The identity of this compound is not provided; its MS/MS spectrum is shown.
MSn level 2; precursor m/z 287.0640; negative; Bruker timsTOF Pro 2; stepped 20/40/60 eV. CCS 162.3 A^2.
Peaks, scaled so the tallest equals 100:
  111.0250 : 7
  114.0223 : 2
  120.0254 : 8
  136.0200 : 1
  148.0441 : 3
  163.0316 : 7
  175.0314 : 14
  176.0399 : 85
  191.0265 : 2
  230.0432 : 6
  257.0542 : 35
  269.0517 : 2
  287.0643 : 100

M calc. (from [M-H]-): 287.0640 + 1.0073 = 288.0713 Da
Taking C15H10F2N2O2 from the 51 candidates at 10 ppm (+0.8 ppm error, RDBE 11).
Fragment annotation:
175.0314 C9H4FN2O-, loss of C6H5FO
163.0316 C8H4FN2O-, loss of C7H5FO
148.0441 C8H5FN2-, loss of C7H4FO2
111.0250 C6H4FO-, loss of C9H5FN2O
This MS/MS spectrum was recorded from O=c1[nH]c(COc2ccc(F)cc2)nc2cc(F)ccc12, which has the formula C15H10F2N2O2.
